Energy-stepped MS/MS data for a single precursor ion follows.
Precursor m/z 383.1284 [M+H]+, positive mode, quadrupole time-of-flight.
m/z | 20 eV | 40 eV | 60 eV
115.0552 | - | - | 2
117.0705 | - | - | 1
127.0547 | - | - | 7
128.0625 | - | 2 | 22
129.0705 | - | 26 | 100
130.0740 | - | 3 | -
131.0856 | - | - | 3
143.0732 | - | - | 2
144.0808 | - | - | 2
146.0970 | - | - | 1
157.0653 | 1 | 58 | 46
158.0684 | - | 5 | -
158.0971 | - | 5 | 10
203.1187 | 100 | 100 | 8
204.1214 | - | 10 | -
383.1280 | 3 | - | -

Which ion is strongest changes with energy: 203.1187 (C12H15N2O+) at the low end, 129.0705 (C10H9+) at the high end.
Question: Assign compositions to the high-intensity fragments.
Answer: 203.1187 C12H15N2O+; 157.0653 C11H9O+; 129.0705 C10H9+; 128.0625 C10H8+
Question: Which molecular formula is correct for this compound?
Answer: C20H19ClN4O2
Question: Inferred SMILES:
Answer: NC(=O)Cc1cccc2c1CCN(Cc1nc(-c3cccc(Cl)c3)no1)C2
